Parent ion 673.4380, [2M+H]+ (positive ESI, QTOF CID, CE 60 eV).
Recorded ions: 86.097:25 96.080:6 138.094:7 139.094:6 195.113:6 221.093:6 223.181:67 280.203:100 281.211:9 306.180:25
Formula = C17H28N4O3
Smiles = C1C(C(=O)N2CCCCC2)C12CCN(C(=O)CNC(=O)NC)CC2
